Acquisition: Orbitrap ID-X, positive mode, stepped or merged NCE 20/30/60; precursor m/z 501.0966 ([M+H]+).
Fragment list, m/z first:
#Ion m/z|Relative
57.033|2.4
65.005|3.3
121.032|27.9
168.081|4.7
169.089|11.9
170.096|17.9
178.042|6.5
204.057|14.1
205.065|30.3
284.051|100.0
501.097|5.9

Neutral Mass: 500.0897
Precursor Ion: C21H21ClF3N4O3S+
Fragments: 284.051 C13H15ClNO2S+, 170.096 C12H12N+, 121.032 C4H9O2S+
Formula: C21H20ClF3N4O3S
Rdbe: 12
Groups: benzene ring; pyridine; indole; imidazole; trifluoromethyl; aryl chloride
Name: Rilematovir
Smiles: CS(=O)(=O)CCCn1c(Cn2c(=O)n(CC(F)(F)F)c3ccncc32)cc2cc(Cl)ccc21
